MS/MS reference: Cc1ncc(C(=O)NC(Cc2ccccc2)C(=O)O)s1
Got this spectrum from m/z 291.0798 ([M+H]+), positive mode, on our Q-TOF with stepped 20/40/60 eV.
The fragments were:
+ [<5%]	84.9987 [C3H3NS+] 115.0541 [C9H7+] 98.0056 [C4H4NS+] 102.0174 [C3H4NO3+] 154.0201 [C6H6N2OS+]
++ [5-30%]	99.0139 [C4H5NS+] 126.0006 [C5H4NOS+] 228.0484 [C13H10NOS+]
+++ [>30%]	291.0802 [C14H15N2O3S+] 245.0743 [C13H13N2OS+] 100.0218 [C4H6NS+]
